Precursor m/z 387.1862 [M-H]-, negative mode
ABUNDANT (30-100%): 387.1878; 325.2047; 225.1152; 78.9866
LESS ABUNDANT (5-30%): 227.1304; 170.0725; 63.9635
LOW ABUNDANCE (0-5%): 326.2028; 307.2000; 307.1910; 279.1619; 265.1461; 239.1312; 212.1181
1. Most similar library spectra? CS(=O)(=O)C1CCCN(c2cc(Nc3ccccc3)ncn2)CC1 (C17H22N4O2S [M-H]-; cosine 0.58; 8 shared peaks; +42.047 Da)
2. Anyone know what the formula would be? C20H28N4O2S
3. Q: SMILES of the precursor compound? CS(=O)(=O)CC1(CN2CCCC(c3n[nH]c(-c4ccccc4)n3)C2)CCC1
4. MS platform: Bruker timsTOF Pro 2
5. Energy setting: 40 eV
6. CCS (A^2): 191.1
